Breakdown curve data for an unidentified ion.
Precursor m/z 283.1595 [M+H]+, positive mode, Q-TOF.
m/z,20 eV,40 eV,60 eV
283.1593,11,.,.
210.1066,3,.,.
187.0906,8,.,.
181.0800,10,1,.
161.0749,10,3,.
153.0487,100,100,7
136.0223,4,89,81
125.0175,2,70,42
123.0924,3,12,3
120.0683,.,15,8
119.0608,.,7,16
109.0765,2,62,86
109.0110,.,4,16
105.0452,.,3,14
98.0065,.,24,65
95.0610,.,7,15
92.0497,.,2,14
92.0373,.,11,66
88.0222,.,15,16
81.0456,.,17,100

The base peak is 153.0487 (C7H9N2S+) when the collision energy is low and 81.0456 (C4H5N2+) when it is high.
Q: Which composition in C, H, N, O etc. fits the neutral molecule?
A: C13H22N4OS
Q: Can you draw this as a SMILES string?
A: CCn1cc(C2CSCCN2CC(=O)N(C)C)cn1
